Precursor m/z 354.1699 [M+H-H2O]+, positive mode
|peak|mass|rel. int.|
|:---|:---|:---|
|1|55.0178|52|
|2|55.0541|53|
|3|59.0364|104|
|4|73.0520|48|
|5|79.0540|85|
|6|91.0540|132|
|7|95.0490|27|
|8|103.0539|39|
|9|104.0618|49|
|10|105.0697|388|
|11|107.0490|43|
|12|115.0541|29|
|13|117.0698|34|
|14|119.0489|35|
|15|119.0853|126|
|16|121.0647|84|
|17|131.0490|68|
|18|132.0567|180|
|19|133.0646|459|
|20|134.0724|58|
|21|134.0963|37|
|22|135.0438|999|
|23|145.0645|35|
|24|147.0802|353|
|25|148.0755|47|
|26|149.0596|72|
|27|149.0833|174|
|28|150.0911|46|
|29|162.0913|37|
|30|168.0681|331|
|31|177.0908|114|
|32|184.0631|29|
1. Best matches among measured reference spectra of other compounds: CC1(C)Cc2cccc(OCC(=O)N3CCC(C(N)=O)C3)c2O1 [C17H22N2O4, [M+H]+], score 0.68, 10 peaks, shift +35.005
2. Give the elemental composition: C21H25NO5
3. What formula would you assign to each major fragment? 147.0802 C10H11O+, 135.0438 C8H7O2+, 133.0646 C9H9O+, 132.0567 C9H8O+, 105.0697 C8H9+
4. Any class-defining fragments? 91.0540 = benzyl/tropylium
5. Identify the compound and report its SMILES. CC1(C)Cc2cccc(OCC(=O)NCC3(O)CCCc4occc43)c2O1
6. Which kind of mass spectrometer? Orbitrap ID-X
7. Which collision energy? NCE 60%
